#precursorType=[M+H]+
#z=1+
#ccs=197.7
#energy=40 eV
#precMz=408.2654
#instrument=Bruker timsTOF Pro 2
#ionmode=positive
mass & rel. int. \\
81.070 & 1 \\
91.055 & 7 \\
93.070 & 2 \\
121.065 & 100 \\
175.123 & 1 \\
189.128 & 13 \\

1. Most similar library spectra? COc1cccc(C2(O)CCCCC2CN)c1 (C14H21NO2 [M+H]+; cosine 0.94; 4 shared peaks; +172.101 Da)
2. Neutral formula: C25H33N3O2
3. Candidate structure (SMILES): C1CC(NC(=O)C2(c3ccccc3OC)CCCCC2)CCN1Cc1ccncc1
4. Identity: 1-(2-methoxyphenyl)-N-{1-[(pyridin-4-yl)methyl]piperidin-4-yl}cyclohexane-1-carboxamide
